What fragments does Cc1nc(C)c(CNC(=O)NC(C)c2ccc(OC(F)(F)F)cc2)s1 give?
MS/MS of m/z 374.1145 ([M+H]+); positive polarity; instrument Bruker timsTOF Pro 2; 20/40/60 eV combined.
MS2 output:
374.116 (94), 189.053 (2), 169.044 (100), 127.046 (21), 126.038 (11), 114.038 (4)
